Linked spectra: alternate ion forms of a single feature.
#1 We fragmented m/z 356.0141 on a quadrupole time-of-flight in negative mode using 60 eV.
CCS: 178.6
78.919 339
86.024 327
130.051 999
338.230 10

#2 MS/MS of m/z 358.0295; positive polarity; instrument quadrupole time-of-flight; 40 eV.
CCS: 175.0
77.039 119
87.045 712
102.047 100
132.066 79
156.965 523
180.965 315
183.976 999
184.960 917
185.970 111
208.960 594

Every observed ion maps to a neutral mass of 357.0214 from 356.0141 as [M-H]-, 357.0222 from 358.0295 as [M+H]+.
- Which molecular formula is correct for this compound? C14H16BrNO5
- What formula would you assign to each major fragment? from the [M-H]- precursor, 130.051 C5H8NO3-; 86.024 C3H4NO2-; 78.919 Br-
- Proposed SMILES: O=C(O)CC(NC(=O)C1COCCO1)c1cccc(Br)c1
- Any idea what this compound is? 3-(3-bromophenyl)-3-[(1,4-dioxan-2-yl)formamido]propanoic acid
